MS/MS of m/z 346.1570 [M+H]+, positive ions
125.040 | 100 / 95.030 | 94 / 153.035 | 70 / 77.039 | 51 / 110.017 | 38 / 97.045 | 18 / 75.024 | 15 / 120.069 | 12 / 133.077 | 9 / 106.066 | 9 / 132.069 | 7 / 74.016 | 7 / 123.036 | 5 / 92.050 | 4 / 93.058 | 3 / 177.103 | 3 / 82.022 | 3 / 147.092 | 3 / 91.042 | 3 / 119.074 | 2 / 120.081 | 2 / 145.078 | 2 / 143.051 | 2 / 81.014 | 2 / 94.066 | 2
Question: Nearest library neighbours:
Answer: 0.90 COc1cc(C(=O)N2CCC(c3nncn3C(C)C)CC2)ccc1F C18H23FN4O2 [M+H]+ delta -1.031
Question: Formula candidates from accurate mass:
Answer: C13H23F4N3OS (-0.2 ppm), C10H22ClF2N7O2 (+1.6 ppm), C18H20FN3O3 (+2.5 ppm), C14H19N9S (+3.8 ppm), C26H19N (-5.9 ppm); 58 CHNOPSFCl formulas within 10 ppm
Question: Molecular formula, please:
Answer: C18H20FN3O3
Question: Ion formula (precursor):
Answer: C18H21FN3O3+
Question: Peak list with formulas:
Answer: 153.035 C8H6FO2+, 125.040 C7H6FO+, 95.030 C6H4F+
Question: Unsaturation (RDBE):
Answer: 10
Question: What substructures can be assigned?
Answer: amide; methoxy; benzene ring; pyridine; morpholine; aryl fluoride
Question: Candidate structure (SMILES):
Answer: COc1cc(C(=O)NCc2cccc(N3CCOCC3)n2)ccc1F
Question: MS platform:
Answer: Bruker timsTOF Pro 2
Question: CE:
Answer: 60 eV
Question: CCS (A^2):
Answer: 183.1
